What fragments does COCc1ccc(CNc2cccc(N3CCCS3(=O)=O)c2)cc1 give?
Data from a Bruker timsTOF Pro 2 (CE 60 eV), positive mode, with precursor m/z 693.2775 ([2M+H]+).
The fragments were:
DOMINANT, over 30% | 135.0804 [C9H11O+]
INTERMEDIATE, 5 to 30% | 105.0707 [C8H9+],132.0693 [C8H8N2+],93.0720,119.0499 [C8H7O+]
MINOR, up to 5% | 92.0609 [C7H8+]
Collision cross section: 247.8
